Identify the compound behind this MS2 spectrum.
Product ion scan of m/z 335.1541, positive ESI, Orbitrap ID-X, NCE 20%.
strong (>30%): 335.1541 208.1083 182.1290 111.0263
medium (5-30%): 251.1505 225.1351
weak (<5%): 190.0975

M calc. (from [M+H]+): 335.1541 - 1.0073 = 334.1468 Da
Against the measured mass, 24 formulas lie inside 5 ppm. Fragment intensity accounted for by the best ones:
C16H22N4O2S +1.4 ppm, 100%
C13H23FN4O3S -2.0 ppm, 99%
C13H20F2N4O4 +4.7 ppm, 77%
Most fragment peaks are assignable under C16H22N4O2S, so it is kept (+1.4 ppm, RDBE 8).
Major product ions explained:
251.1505 C12H19N4O2+, loss of C4H4S
225.1351 C10H17N4O2+, loss of C6H6S
208.1083 C10H14N3O2+, loss of C6H9NS
182.1290 C9H16N3O+, loss of C7H7NOS
111.0263 C6H7S+, loss of C10H16N4O2
Structural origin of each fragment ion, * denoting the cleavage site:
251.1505 *C(C)NC(=O)Nc1cc(C2CCCOC2)nn1C
225.1351 *NC(=O)Nc1cc(C2CCCOC2)nn1C
208.1083 *C(=O)Nc1cc(C2CCCOC2)nn1C
182.1290 *Nc1cc(C2CCCOC2)nn1C
Pretty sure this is CC(NC(=O)Nc1cc(C2CCCOC2)nn1C)c1cccs1 - formula checks out as C16H22N4O2S.
